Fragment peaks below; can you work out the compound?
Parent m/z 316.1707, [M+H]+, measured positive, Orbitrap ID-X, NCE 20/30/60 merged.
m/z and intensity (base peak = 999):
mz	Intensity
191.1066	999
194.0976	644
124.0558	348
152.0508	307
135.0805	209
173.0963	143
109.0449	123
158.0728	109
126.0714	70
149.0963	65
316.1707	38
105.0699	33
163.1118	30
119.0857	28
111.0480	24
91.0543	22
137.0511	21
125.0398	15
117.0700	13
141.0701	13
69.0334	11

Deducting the [M+H]+ adduct from the precursor gives 316.1707 - 1.0073 = 315.1634 Da.
Candidates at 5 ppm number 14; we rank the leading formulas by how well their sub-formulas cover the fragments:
C19H22FNO2 -0.1 ppm, 99%
C16H23F2NO3 -3.7 ppm, 91%
C12H19F2N7O +4.8 ppm, 69%
C9H20F3N7O2 +1.2 ppm, 59%
C10H24F2N5O2P -0.5 ppm, 58%
Formula C19H22FNO2 matches the most product ion signal (-0.1 ppm, 9 rings plus double bonds).
Annotated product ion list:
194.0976 C11H13FNO+, loss of C8H10O
191.1066 C12H15O2+, loss of C7H8FN
173.0963 C12H13O+, loss of C7H10FNO
158.0728 C11H10O+, loss of C8H13FNO
152.0508 C8H7FNO+, loss of C11H16O
135.0805 C9H11O+, loss of C10H12FNO
126.0714 C7H9FN+, loss of C12H14O2
124.0558 C7H7FN+, loss of C12H16O2
109.0449 C7H6F+, loss of C12H17NO2; fluorobenzyl
Parts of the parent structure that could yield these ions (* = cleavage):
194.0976 *CCCC(=O)Nc1cccc(F)c1C
191.1066 *C(=O)CCCc1ccc(OC)cc1C
158.0728 *C(=O)CCCc1ccc(*)cc1C
152.0508 *C(=O)Nc1cccc(F)c1C
Our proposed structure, COc1ccc(CCCC(=O)Nc2cccc(F)c2C)c(C)c1, matches the formula C19H22FNO2.
